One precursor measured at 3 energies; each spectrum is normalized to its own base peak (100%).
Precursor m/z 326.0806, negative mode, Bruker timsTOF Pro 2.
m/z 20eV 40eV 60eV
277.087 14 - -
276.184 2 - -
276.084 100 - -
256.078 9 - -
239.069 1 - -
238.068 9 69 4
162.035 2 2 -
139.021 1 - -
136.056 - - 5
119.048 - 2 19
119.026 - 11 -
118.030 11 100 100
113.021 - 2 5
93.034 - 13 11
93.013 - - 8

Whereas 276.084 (C15H12F2NO2-) is the most intense fragment under gentle conditions, 118.030 (C7H4NO-) prevails under harsh ones.
Adduct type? [M-H]-
Best-fit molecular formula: C16H13F4NO2
Structure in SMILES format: CC(NC(=O)c1ccccc1OC(F)F)c1ccc(F)cc1F
